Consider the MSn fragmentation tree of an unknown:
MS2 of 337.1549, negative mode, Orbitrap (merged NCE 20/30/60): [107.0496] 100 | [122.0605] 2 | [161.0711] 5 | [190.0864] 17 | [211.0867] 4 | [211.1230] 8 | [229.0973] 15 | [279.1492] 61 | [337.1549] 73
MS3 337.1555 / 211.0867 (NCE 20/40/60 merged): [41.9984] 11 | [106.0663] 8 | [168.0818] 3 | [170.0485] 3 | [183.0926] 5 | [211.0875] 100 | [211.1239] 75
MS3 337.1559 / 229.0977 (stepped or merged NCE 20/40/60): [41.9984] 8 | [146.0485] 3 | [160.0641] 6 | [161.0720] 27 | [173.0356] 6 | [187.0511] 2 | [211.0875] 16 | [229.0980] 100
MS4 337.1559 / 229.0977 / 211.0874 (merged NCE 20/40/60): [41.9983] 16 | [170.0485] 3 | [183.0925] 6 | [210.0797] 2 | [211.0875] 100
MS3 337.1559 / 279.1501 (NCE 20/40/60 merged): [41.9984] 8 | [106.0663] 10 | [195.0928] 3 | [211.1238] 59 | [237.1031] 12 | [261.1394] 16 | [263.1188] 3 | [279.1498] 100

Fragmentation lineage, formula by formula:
C20H21N2O3-, minus C7H10O2 gives C13H11N2O-
C20H21N2O3-, minus C7H8O gives C13H13N2O2-, minus H2O gives C13H11N2O-
C20H21N2O3-, minus C2H2O2 gives C18H19N2O-
Adduct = [M-H]-
Formula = C20H22N2O3
Smiles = Cc1ccc(NC(=O)COc2ccccc2C)cc1NC(=O)C1CC1
